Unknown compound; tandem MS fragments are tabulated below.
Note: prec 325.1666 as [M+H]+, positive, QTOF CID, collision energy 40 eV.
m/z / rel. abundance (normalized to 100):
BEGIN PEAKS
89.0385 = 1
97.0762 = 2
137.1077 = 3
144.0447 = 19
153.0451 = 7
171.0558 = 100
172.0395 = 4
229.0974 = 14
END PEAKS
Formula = C18H20N4O2
Name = N-[1-(3,5-dimethyl-1H-pyrazol-1-yl)propan-2-yl]-1-oxo-1,2-dihydroisoquinoline-3-carboxamide
Smiles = n1c(C)cc(C)n1CC(C)NC(=O)c1cc2ccccc2c(=O)[nH]1
